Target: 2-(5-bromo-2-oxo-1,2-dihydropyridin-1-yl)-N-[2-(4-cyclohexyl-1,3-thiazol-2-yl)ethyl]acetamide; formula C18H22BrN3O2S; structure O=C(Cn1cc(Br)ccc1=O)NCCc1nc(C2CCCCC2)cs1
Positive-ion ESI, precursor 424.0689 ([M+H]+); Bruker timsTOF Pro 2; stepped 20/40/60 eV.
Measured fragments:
  mz = 78.035 ab = 3 label = C5H4N+
  mz = 155.945 ab = 7 label = C5H3BrN+
  mz = 157.961 ab = 34 label = C5H5BrN+
  mz = 182.101 ab = 9 label = C10H16NS+
  mz = 185.956 ab = 68 label = C6H5BrNO+
  mz = 194.101 ab = 43 label = C11H16NS+
  mz = 211.127 ab = 22 label = C11H19N2S+
  mz = 213.950 ab = 100 label = C7H5BrNO2+
  mz = 424.069 ab = 79 label = C18H23BrN3O2S+
CCS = 189.1
